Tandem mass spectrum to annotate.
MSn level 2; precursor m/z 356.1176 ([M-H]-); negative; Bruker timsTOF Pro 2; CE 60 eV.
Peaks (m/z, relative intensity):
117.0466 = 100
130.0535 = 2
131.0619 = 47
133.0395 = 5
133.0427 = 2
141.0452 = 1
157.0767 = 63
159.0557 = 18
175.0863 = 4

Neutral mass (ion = [M-H]-): 356.1176 + 1.0073 = 357.1249 Da.
Formula: C19H20ClN3O2, +1.3 ppm, RDBE 11 (one of 71 candidates at 10 ppm).
Formulas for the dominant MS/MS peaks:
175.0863 C10H11N2O-, loss of C9H8ClNO
159.0557 C9H7N2O-, loss of C10H12ClNO
157.0767 C10H9N2-, loss of C9H10ClNO2
133.0395 C7H5N2O-, loss of C12H14ClNO
131.0619 C8H7N2-, loss of C11H12ClNO2
117.0466 C7H5N2-, loss of C12H14ClNO2
Interpreted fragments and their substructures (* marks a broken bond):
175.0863 *N1c2ccccc2NC(=O)C1(C)C
Answer: 4-{2-[(5-chloro-2-methylphenyl)amino]acetyl}-3,3-dimethyl-1,2,3,4-tetrahydroquinoxalin-2-one; C19H20ClN3O2; Cc1ccc(Cl)cc1NCC(=O)N1c2ccccc2NC(=O)C1(C)C
